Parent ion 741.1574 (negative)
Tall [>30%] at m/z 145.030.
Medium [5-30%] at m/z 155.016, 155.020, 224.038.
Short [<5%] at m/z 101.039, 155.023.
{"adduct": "[2M-H]-", "formula": "C19H17NO5S", "precursor_ion": "C38H33N2O10S2-", "fragments": "224.038 C10H10NO3S-, 155.016 C7H7O2S-, 145.030 C9H5O2-, 101.039 C8H5-", "rdbe": "12", "smiles": "c1(C(=O)NC(C)c2ccc(S(C)(=O)=O)cc2)cc(=O)c2ccccc2o1", "instrument": "Bruker timsTOF Pro 2", "collision_energy": "60 eV", "ccs": "258.6"}
